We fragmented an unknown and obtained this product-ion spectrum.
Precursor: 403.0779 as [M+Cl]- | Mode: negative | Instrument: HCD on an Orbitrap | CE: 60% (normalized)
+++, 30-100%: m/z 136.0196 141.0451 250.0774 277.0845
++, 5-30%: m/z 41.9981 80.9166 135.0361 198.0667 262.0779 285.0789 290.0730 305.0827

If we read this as [M+Cl]-, the neutral should be 403.0779 - 34.9694 = 368.1085 Da.
68 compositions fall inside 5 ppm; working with C19H14F2N4O2 (0.0 ppm; RDBE 14).
Breaking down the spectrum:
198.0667 C11H8N3O-, loss of C8H6ClF2NO
141.0451 C9H5N2-, loss of C10H9ClF2N2O2
136.0196 C10H2N-, loss of C9H12ClF2N3O2
41.9981 CNO-, loss of C18H14ClF2N3O; cyanate
Best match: Cc1nnc(-c2cc3ccccc3n2CC(=O)Nc2ccc(F)cc2F)o1 [C19H14F2N4O2]
